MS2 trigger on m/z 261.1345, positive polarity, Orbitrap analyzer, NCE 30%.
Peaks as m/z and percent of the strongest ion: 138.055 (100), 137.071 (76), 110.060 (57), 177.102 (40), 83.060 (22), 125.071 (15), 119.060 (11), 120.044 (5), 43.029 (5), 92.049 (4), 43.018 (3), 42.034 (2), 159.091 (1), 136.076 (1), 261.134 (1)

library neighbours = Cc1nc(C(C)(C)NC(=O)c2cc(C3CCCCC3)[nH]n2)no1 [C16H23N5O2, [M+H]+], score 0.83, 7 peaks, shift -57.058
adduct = [M+H]+
neutral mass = 260.1273
candidate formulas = C13H16N4O2 (-0.4 ppm), C13H24OS2 (+1.4 ppm), C8H16F4N4O (+4.6 ppm), C12H20O6 (+4.7 ppm), C10H17FN4O3 (-4.8 ppm); 8 CHNOPSFCl formulas within 5 ppm
formula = C13H16N4O2
rdbe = 8
smiles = Cc1cccc(C(=O)NC(C)(C)c2noc(C)n2)n1
